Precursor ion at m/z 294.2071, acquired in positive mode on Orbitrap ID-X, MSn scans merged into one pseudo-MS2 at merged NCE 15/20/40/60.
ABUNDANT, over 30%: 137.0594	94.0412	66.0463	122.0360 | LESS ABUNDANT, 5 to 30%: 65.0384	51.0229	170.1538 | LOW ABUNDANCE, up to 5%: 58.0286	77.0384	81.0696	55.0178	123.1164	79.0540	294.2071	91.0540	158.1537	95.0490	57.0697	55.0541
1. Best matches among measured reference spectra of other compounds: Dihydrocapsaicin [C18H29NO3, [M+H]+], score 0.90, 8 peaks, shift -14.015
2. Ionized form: [M+H]+
3. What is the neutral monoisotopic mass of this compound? 293.1991
4. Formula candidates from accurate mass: C10H27N7OS (+0.2 ppm), C14H28FNO4 (-1.4 ppm), C17H27NO3 (+2.5 ppm), C15H29F2NS (+3.2 ppm)
5. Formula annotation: C17H27NO3
6. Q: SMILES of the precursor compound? COc1cc(CNC(=O)CCCCCC(C)C)ccc1O
7. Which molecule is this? Nordihydrocapsaicin
8. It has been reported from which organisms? Capsicum annuum, Capsicum pubescens
